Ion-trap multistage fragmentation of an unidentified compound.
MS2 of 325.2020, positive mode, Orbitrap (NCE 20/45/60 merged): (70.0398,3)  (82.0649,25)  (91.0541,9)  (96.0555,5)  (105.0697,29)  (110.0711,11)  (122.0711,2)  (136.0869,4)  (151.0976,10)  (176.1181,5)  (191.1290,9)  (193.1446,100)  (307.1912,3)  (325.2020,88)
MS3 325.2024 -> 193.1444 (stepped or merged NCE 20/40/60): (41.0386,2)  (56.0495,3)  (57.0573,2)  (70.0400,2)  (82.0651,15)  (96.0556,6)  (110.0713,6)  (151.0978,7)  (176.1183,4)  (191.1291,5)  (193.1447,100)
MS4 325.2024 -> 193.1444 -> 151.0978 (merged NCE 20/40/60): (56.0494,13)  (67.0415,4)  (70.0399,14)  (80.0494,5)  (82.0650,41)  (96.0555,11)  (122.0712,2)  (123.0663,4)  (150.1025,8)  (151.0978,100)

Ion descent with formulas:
C19H25N4O+ -(C9H8O)-> C10H17N4+ -(C3H6)-> C7H11N4+
What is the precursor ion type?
[M+H]+
Proposed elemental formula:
C19H24N4O
Proper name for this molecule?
1-[4-(4-cyclopropyl-4H-1,2,4-triazol-3-yl)piperidin-1-yl]-3-phenylpropan-1-one
Molecular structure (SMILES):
O=C(CCc1ccccc1)N1CCC(c2nncn2C2CC2)CC1
